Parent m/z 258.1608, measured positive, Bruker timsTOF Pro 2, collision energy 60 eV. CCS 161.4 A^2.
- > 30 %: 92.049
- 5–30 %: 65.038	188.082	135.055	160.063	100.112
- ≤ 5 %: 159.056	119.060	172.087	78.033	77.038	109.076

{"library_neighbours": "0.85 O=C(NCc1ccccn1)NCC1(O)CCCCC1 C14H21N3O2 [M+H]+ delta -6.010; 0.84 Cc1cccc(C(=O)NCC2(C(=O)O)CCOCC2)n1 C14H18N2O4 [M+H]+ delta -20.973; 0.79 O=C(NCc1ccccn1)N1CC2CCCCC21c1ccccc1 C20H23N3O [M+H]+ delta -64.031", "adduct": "[M+H]+", "formula": "C15H19N3O", "fragments": "188.082 C10H10N3O+; 160.063 C9H8N2O+; 159.056 C9H7N2O+; 100.112 C6H14N+; 65.038 C5H5+", "smiles": "Cc1ccc2nc(N3CCC(C)CC3)cc(=O)n2c1"}
